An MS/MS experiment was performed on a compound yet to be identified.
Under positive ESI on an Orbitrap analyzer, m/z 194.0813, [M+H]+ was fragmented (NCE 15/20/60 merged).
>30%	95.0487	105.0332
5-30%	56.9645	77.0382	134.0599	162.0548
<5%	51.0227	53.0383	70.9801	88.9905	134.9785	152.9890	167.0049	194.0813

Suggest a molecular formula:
C10H11NO3
Compound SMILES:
CC(NC(=O)c1ccccc1)C(=O)O
Identify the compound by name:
N-Benzoyl-DL-alanine
